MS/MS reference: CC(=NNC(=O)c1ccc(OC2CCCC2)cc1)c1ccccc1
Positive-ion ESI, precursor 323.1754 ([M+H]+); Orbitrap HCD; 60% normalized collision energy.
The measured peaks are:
118.065 / 100
95.049 / 69
121.028 / 65
105.044 / 26
77.038 / 11
53.038 / 6
91.054 / 4
135.091 / 3
